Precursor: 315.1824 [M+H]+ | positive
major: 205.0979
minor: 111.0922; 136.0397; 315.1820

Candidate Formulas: C17H22N4O2 (+2.7 ppm), C14H28F2O3S (+7.6 ppm), C14H26N4O2S (-8.0 ppm); 27 CHNOPSFCl formulas within 10 ppm
Formula: C17H22N4O2
Groups: amide; pyrrolidine; pyrazole
Smiles: Cc1nn(C)c(C)c1C1CCCN1C(=O)c1cc(C2CC2)on1
Instrument: Bruker timsTOF Pro 2
Collision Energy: 20 eV
Ccs: 180.9
